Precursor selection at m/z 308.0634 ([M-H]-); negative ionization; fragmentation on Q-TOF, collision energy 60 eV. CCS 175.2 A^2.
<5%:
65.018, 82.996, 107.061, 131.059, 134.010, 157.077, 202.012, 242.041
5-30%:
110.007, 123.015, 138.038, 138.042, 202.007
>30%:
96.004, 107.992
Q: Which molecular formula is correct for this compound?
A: C14H16ClN3OS
Q: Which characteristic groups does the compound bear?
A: amide, thiophene, pyrazole, aryl chloride
Q: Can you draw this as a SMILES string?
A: CCN(Cc1ccc(Cl)s1)C(=O)c1cc(C2CC2)[nH]n1
Q: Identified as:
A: N-[(5-chlorothiophen-2-yl)methyl]-5-cyclopropyl-N-ethyl-1H-pyrazole-3-carboxamide
